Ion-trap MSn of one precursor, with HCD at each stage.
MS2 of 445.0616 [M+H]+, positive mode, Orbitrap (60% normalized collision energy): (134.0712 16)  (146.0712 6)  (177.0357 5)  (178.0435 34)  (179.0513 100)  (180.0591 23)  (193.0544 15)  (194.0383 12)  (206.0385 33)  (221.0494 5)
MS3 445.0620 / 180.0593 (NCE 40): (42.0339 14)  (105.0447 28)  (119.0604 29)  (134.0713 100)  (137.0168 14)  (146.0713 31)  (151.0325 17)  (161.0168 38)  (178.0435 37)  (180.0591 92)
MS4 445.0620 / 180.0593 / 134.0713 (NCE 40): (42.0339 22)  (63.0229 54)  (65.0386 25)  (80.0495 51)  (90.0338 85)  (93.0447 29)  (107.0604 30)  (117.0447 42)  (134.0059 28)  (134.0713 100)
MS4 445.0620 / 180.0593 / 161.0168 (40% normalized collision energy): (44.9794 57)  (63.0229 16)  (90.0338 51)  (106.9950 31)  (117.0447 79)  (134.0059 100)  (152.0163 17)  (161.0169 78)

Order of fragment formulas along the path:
C17H16F3N4O3S2+, minus C9H6F3NO3S gives C8H10N3S+, minus CH2S gives C7H8N3+
C17H16F3N4O3S2+, minus C9H6F3NO3S gives C8H10N3S+, minus H5N gives C8H5N2S+
Determine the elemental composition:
C17H15F3N4O3S2
Output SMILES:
Cc1nnc2sc(C(=O)NCc3ccc(S(=O)(=O)C(F)(F)F)cc3)c(N)c2c1C
